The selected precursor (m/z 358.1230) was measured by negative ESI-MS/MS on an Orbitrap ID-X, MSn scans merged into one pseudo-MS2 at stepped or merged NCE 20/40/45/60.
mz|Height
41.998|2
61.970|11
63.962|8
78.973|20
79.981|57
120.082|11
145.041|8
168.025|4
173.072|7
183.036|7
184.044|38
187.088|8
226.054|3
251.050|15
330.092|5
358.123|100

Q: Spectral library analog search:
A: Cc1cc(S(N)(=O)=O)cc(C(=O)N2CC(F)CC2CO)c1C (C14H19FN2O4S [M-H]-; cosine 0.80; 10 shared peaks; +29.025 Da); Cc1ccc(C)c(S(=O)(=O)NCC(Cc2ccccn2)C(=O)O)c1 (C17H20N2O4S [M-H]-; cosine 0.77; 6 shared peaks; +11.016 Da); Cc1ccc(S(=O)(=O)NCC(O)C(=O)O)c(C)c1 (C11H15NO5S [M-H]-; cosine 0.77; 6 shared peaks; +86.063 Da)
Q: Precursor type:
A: [M-H]-
Q: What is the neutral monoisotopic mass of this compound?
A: 359.1304
Q: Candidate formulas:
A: C18H21N3O3S (-0.2 ppm), C9H23FN7O3PS (-0.5 ppm), C11H15F6N7 (+2.7 ppm); 40 CHNOPSFCl formulas within 5 ppm
Q: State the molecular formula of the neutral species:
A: C18H21N3O3S
Q: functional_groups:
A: amide, sulfonamide, benzene ring, pyridine, pyrrolidine
Q: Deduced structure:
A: c1(C)c(C)cc(S(N)(=O)=O)cc1C(=O)N1CCCC1c1ccncc1
Q: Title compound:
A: 3,4-dimethyl-5-[2-(pyridin-4-yl)pyrrolidine-1-carbonyl]benzene-1-sulfonamide
